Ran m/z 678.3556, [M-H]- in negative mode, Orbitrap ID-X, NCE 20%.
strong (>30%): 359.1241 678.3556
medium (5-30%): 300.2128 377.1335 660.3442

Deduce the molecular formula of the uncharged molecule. C30H49N9O9. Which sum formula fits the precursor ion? C30H48N9O9-. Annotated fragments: 359.1241 C18H19N2O6-. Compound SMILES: CC(C)C(NC(=O)C(CC(=O)O)NC(=O)C(CCCCN)NC(=O)C(N)CCCN=C(N)N)C(=O)NC(Cc1ccc(O)cc1)C(=O)O. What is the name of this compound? Thymopentin.
